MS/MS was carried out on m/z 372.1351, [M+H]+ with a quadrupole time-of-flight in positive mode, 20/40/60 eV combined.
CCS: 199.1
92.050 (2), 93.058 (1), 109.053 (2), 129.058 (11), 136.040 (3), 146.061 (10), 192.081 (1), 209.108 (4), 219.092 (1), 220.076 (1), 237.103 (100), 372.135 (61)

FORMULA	C22H17N3O3
PRECURSOR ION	C22H18N3O3+
FRAGMENTS	237.103 C15H13N2O+; 209.108 C14H13N2+; 146.061 C9H8NO+; 129.058 C9H7N+
RDBE	16
GROUPS	amide; benzene ring; pyridine
SMILES	Cc1ccc(C(=O)Nc2ccc(Oc3ccnc4ccccc34)cc2)c(=O)[nH]1
